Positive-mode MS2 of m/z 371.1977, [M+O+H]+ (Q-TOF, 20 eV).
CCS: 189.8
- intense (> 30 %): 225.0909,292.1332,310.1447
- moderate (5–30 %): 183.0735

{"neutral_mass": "354.1943", "candidate_formulas": "C21H26N2O3 (+3.3 ppm), C18H30ClF3O (+5.0 ppm), C16H27ClN6O (+5.7 ppm), C18H27F5O (-7.6 ppm), C15H31FN2O4S (-9.5 ppm); 43 CHNOPSFCl formulas within 10 ppm", "formula": "C21H26N2O3", "smiles": "Cc1cccc(COc2cccc(C(=O)N3CC(O)C(N(C)C)C3)c2)c1"}
